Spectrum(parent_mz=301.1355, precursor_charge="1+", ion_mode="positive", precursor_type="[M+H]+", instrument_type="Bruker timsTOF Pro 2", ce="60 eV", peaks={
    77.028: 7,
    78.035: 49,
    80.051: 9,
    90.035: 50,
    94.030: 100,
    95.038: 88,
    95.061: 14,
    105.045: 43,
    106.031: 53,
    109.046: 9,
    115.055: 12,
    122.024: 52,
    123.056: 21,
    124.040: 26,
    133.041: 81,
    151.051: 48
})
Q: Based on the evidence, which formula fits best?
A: C17H17FN2O2
Q: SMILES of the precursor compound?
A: CCOc1ccc(C(=O)N2CCC2c2ccc(F)cc2)cn1
